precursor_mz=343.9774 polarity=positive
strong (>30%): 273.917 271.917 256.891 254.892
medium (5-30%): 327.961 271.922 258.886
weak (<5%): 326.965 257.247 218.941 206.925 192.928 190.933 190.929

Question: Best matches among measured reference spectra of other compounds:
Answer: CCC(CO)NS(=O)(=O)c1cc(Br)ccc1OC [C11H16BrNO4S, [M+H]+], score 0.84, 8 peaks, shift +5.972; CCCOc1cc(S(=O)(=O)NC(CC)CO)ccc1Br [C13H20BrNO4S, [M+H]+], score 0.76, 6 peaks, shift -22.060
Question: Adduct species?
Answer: [M+H]+
Question: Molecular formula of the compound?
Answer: C10H12BrF2NO3S
Question: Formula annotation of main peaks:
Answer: 273.917 C8H5BrNO3S+; 271.917 C9H4BrFNOS+; 254.892 C6H2BrF2O2S+
Question: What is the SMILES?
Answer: CCC(CO)NS(=O)(=O)c1ccc(F)c(Br)c1F
Question: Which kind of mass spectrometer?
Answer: Bruker timsTOF Pro 2
Question: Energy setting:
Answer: 20 eV
Question: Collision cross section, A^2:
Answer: 158.7
